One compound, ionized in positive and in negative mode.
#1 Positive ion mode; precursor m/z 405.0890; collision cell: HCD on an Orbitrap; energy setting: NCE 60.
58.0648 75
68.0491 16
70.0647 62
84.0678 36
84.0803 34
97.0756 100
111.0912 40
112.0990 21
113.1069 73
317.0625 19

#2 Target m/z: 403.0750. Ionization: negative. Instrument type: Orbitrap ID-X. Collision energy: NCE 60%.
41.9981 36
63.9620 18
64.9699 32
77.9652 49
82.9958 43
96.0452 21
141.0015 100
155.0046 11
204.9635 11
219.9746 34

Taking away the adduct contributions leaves 404.0817 from 405.0890 as [M+H]+, 404.0823 from 403.0750 as [M-H]-.
Give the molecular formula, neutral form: C14H20N4O6S2
Peak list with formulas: from the [M+H]+ precursor, 113.1069 C6H13N2+, 111.0912 C6H11N2+, 97.0756 C5H9N2+, 70.0647 C4H8N+, 58.0648 C3H8N+
Molecular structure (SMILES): COC(=O)c1csc(S(=O)(=O)N2CCN(C(C)C(=O)NC(N)=O)CC2)c1
